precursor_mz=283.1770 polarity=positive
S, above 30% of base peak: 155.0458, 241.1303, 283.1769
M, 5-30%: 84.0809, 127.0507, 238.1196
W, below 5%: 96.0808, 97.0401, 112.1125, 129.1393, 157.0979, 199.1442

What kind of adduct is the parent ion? [M+H]+. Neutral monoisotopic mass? 282.1692. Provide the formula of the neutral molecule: C13H22N4O3. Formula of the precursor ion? C13H23N4O3+. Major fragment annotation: 241.1303 C10H17N4O3+; 155.0458 C6H7N2O3+; 127.0507 C5H7N2O2+. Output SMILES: Cc1noc(COCC(=O)N2CC(C)C(N(C)C)C2)n1. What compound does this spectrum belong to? 1-[3-(dimethylamino)-4-methylpyrrolidin-1-yl]-2-[(3-methyl-1,2,4-oxadiazol-5-yl)methoxy]ethan-1-one. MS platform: Bruker timsTOF Pro 2. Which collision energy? 20 eV. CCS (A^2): 158.4.
